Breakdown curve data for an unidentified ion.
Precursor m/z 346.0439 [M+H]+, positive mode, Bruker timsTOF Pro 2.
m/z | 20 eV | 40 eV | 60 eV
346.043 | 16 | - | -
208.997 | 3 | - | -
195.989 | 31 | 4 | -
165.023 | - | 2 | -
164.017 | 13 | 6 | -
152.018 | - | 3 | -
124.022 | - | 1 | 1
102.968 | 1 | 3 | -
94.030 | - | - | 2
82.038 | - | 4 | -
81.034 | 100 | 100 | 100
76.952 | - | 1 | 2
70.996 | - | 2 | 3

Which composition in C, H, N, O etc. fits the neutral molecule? C14H11N5O2S2. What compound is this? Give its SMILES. C(Sc1nnnn1Cc1ccco1)c1csc(-c2ccoc2)n1.
